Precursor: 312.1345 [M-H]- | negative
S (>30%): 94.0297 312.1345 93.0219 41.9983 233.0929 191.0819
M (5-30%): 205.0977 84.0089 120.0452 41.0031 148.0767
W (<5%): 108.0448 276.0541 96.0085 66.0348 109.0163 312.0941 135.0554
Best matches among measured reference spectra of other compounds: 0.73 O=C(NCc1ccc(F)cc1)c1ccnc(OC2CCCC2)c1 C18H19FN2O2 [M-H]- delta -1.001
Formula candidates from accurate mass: C9H23N5O5S (-0.7 ppm), C12H28ClN3S2 (+1.5 ppm), C17H19N3O3 (-2.8 ppm), C10H19N9OS (-5.0 ppm); 17 CHNOPSFCl formulas within 5 ppm
What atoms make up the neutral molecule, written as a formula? C17H19N3O3
Annotate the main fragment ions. 233.0929 C12H13N2O3-; 191.0819 C10H11N2O2-; 94.0297 C5H4NO-; 93.0219 C5H3NO-; 41.9983 CNO-
Neutral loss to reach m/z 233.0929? C5H5N
Double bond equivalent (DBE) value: 10
Annotated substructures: amide; alcohol; pyridine
SMILES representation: O=C(NCC(O)c1ccccn1)c1ccnc(OCC2CC2)c1
MS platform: Orbitrap ID-X, MSn scans merged into one pseudo-MS2
Which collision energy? stepped or merged NCE 20/30/40/60
